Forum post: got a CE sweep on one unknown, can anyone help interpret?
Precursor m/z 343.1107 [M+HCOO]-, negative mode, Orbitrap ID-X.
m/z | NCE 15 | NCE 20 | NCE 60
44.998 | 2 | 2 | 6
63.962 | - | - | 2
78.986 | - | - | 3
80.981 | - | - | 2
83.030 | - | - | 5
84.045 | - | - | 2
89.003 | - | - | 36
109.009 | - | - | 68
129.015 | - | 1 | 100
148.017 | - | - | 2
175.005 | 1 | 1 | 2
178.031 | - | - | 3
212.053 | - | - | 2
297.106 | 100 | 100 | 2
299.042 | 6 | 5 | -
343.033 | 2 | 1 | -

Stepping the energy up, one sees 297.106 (C14H15F2N2O3-) lose its lead to 129.015 (C6H3F2O-).
{"fragments": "297.106 C14H15F2N2O3-; 129.015 C6H3F2O-; 109.009 C6H2FO-; 89.003 C6HO-", "formula": "C14H16F2N2O3", "smiles": "CC(CN1CCCC1=O)NC(=O)c1c(F)ccc(O)c1F"}
